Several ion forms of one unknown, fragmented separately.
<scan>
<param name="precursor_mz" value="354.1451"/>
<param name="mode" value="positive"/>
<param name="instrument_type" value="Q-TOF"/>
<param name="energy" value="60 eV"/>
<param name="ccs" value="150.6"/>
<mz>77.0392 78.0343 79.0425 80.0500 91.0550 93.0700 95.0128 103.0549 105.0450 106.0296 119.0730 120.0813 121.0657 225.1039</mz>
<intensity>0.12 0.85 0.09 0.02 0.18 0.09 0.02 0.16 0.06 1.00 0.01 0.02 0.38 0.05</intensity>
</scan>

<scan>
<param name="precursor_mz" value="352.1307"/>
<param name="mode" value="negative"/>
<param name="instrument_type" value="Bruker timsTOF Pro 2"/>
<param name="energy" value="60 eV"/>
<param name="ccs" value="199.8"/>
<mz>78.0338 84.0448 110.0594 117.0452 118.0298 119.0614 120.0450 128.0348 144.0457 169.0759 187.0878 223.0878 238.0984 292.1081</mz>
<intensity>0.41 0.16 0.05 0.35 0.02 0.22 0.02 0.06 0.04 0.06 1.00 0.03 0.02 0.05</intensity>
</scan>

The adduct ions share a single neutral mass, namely 353.1378 from 354.1451 as [M+H]+, 353.1380 from 352.1307 as [M-H]-.
1. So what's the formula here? C19H19N3O4
2. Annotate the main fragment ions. from the [M-H]- precursor, 187.0878 C11H11N2O-, 169.0759 C11H9N2-, 128.0348 C5H6NO3-, 84.0448 C4H6NO-, 78.0338 C5H4N-
3. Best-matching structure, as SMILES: N(C(=O)C1(C(=O)O)CC1)C(C)c1ccc(NC(=O)c2ccncc2)cc1
4. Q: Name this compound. 1-({1-[4-(pyridine-4-amido)phenyl]ethyl}carbamoyl)cyclopropane-1-carboxylic acid
